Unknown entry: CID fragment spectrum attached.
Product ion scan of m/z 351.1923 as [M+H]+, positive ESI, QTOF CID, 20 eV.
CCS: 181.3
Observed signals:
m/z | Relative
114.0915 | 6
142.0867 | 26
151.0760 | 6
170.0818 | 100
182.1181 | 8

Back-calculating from [M+H]+, 351.1923 - 1.0073 yields a neutral mass of 350.1850 Da.
42 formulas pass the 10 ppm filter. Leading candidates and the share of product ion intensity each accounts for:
C11H26N8O3S +0.5 ppm, 100%
C18H26N2O5 +2.4 ppm, 100%
C12H27N6O4P +5.4 ppm, 100%
C11H23FN8O4 +6.8 ppm, 100%
Tie-break: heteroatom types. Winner C18H26N2O5 (+2.4 ppm, RDBE 7); runner-up C11H26N8O3S needs more element kinds.
Fragment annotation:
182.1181 C10H16NO2+, loss of C8H11NO3
170.0818 C8H12NO3+, loss of C10H15NO2
151.0760 C9H11O2+, loss of C9H16N2O3
142.0867 C7H12NO2+, loss of C11H15NO3
114.0915 C6H12NO+, loss of C12H15NO4
Spectrum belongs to N-[(3,5-dimethoxyphenyl)methyl]-2-(3-hydroxy-2-oxoazepan-1-yl)-N-methylacetamide (C18H26N2O5); structure given as C1CCC(O)C(=O)N(CC(=O)N(C)Cc2cc(OC)cc(OC)c2)C1.
